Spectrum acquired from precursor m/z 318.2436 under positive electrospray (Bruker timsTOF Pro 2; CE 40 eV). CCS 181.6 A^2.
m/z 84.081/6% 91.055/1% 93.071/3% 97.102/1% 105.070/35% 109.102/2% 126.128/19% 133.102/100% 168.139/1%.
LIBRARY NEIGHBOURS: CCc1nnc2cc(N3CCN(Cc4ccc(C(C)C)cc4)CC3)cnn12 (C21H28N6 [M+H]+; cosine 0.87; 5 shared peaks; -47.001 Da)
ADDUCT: [M+H]+
FORMULA: C20H31NO2
PRECURSOR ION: C20H32NO2+
FRAGMENTS: 133.102 C10H13+; 126.128 C8H16N+; 105.070 C8H9+
RDBE: 6
SMILES: CCCC1(O)CCN(C(=O)CC(C)(C)c2ccc(C)cc2)CC1
